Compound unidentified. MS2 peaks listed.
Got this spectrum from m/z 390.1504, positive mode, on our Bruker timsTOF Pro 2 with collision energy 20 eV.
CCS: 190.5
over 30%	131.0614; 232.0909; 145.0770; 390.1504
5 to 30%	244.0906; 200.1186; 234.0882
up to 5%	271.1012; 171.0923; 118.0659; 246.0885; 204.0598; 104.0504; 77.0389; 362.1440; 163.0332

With [M+H]+ as the ion type, we get M = 390.1504 - 1.0073 = 389.1431.
Accurate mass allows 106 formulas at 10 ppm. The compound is C20H19N7S (+2.2 ppm, 15 rings plus double bonds).
My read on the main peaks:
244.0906 C13H14N3S+, loss of C7H6N4
232.0909 C12H14N3S+, loss of C8H6N4
200.1186 C12H14N3+, loss of C8H6N4S
Structural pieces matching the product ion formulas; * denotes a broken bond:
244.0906 *CSc1nnc(-c2ccccc2C)n1CC=C
232.0909 *Sc1nnc(-c2ccccc2C)n1CC=C
200.1186 *c1nnc(-c2ccccc2C)n1CC=C
Conclusion: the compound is C=CCn1c(SCc2nnnn2-c2ccccc2)nnc1-c1ccccc1C, formula C20H19N7S.
